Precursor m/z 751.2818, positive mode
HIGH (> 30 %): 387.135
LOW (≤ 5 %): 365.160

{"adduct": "[2M+Na]+", "neutral_mass": "364.1457", "formula": "C18H24N2O4S", "instrument": "Bruker timsTOF Pro 2", "collision_energy": "20 eV", "ccs": "289.8"}
